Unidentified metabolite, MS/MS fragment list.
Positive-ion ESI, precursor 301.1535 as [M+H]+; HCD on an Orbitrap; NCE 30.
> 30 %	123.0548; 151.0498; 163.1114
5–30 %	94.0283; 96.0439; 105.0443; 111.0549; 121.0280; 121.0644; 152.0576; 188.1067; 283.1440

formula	C17H20N2O3
smiles	CCCCc1ccc(OCC(=O)NN=Cc2ccco2)cc1
